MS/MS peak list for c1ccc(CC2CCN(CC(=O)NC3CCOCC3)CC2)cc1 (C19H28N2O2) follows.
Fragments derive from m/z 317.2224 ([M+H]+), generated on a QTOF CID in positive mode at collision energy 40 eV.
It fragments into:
strong (>30%): 188.1441
medium (5-30%): 96.0806 91.0542
weak (<5%): 145.1009 70.0650
CCS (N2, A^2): 189.2
